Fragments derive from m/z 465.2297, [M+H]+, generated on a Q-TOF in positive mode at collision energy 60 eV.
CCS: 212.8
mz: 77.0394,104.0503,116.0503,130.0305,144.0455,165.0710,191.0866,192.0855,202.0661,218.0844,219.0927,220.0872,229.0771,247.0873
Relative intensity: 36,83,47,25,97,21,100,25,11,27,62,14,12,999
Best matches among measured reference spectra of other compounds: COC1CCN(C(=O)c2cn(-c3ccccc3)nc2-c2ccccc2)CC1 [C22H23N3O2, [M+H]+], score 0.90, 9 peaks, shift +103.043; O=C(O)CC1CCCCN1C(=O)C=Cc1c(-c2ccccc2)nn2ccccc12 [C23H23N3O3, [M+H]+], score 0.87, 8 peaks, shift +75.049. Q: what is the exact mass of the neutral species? 464.2212. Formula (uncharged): C29H28N4O2. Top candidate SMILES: O=C(NCc1ccccc1)C1CCN(C(=O)c2cn(-c3ccccc3)nc2-c2ccccc2)CC1.
